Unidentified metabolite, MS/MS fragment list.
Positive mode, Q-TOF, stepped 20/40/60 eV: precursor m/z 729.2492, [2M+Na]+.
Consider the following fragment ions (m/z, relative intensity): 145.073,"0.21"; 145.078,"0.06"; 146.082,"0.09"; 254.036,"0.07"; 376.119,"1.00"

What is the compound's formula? C18H19N5OS. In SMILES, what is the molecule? CSc1cnn(-c2ccccc2)c1NC(=O)NCc1cccc(C)n1.
